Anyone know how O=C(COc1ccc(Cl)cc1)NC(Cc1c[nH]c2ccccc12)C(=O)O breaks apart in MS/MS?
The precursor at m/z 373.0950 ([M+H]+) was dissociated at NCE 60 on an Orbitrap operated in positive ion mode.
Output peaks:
91.054;100
130.065;28
158.084;11
144.081;10
170.060;8
122.060;8
222.092;7
178.078;7
118.065;6
146.060;6
105.033;4
141.010;4
